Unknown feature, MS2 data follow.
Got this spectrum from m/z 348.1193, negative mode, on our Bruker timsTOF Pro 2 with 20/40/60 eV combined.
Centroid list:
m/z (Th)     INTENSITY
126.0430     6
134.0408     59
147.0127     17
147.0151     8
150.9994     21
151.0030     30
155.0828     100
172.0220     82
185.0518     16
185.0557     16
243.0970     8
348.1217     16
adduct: [M-H]-
neutral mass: 349.1260
precursor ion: C17H19FN3O2S-
formula: C17H20FN3O2S
smiles: C(C)NC(=O)CN(CC)C(=O)c1csc(Cc2ccccc2F)n1
name: N-ethyl-2-(N-ethyl-1-{2-[(2-fluorophenyl)methyl]-1,3-thiazol-4-yl}formamido)acetamide
